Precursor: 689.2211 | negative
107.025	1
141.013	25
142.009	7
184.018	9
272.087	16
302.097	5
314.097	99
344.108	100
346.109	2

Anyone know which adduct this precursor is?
[2M-H]-
Assigned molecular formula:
C17H19N3O3S
Groups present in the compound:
amide, alcohol, benzene ring, pyrrolidine, thiazole
Structure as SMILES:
CC(=O)Nc1nc(C(=O)N2CCC(CO)(c3ccccc3)C2)cs1
Which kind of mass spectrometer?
Bruker timsTOF Pro 2
CE:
60 eV
CCS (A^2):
237.5
